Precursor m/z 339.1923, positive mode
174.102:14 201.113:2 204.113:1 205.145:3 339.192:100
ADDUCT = [M+H]+
FORMULA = C18H22N6O
FRAGMENTS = 205.145 C11H17N4+; 174.102 C10H12N3+
SMILES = CN(C(=O)c1cc(C2CC2)[nH]n1)C1CN(c2cc3c(nn2)CCC3)C1
INSTRUMENT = Orbitrap ID-X
COLLISION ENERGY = 20% (normalized)
